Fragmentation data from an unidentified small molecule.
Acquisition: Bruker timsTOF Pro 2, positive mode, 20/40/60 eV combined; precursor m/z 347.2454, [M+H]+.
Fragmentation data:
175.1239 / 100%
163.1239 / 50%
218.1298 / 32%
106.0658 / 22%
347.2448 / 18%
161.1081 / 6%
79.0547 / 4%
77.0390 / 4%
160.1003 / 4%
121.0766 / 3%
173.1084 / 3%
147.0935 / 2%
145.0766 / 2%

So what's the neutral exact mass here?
346.2369
Fragment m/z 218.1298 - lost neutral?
C7H15NO
Assigned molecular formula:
C19H30N4O2
Rings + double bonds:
7
What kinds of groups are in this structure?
methoxy; aniline nitrogen; urea; pyridine; pyrrolidine
Structure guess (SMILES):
COCC1(CNC(=O)NCc2ccc(C)nc2N2CCCC2)CCC1
